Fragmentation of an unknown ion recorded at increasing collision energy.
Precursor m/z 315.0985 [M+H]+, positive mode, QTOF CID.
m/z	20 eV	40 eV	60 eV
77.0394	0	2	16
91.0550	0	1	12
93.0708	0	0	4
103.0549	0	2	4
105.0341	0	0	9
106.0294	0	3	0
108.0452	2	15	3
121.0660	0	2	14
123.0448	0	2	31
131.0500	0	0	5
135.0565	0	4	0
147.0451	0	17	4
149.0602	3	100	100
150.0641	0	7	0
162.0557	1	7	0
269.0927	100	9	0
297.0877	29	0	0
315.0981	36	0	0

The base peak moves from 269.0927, C15H13N2O3+, at the lowest energy to 149.0602, C9H9O2+, at the highest.
Q: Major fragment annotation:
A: 297.0877 C16H13N2O4+; 269.0927 C15H13N2O3+; 149.0602 C9H9O2+; 147.0451 C9H7O2+; 123.0448 C7H7O2+; 121.0660 C8H9O+; 108.0452 C6H6NO+; 91.0550 C7H7+
Q: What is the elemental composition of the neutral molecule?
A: C16H14N2O5
Q: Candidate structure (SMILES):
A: O=C(NCc1ccc2c(c1)OCCO2)c1ccc(C(=O)O)nc1
Q: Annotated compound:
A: 5-{[(2,3-dihydro-1,4-benzodioxin-6-yl)methyl]carbamoyl}pyridine-2-carboxylic acid
